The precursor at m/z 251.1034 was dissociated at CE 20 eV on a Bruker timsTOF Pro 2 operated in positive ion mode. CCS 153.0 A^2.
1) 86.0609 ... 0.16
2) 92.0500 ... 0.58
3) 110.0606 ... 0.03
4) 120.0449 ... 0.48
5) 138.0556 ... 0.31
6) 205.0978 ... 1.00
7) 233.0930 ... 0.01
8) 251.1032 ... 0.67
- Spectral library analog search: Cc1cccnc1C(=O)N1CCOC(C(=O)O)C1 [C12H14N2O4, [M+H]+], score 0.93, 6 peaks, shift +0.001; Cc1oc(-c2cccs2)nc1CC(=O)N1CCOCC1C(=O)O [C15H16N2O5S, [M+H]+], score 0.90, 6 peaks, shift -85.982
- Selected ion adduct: [M+H]+
- What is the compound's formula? C12H14N2O4
- NEUTRAL_LOSSES: CH2O2 (formic acid (or H2O + CO)) to 205.0978
- Which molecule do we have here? 4-(6-methylpyridine-2-carbonyl)morpholine-3-carboxylic acid
- Give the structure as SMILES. Cc1cccc(C(=O)N2CCOCC2C(=O)O)n1
